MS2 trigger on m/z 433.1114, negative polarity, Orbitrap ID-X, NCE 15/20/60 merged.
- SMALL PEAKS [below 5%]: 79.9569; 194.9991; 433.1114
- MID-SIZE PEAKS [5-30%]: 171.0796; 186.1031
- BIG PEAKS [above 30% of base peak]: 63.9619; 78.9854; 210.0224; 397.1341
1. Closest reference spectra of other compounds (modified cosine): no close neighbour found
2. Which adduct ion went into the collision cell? [M+Cl]-
3. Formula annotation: C20H22N4O3S
4. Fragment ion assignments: 397.1341 C20H21N4O3S-; 210.0224 C9H8NO3S-; 186.1031 C11H12N3-; 78.9854 CH3O2S-; 63.9619 O2S-
5. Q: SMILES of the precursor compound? Cc1nn(C)c(NC(=O)Nc2ccc(CS(C)(=O)=O)cc2)c1-c1ccccc1
